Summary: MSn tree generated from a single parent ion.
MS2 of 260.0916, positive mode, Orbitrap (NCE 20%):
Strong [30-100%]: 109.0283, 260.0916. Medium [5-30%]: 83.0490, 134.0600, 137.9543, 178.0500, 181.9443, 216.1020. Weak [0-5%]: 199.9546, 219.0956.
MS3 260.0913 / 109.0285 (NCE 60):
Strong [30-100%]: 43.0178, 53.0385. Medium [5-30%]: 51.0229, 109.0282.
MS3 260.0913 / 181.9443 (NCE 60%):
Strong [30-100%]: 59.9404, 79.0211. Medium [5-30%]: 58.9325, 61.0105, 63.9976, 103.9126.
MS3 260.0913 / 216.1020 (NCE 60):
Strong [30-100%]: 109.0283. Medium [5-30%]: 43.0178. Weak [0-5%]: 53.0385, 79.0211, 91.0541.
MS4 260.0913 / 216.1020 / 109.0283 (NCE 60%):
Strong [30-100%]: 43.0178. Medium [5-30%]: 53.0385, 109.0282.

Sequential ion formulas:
C14H14NO4+, minus C8H9NO2 gives C6H5O2+
C14H14NO4+, minus CO2 gives C13H14NO2+, minus C7H9N gives C6H5O2+
How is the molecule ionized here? [M+H]+. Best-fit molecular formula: C14H13NO4. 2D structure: Cc1cc(NC(=O)c2ccoc2C)ccc1C(=O)O.
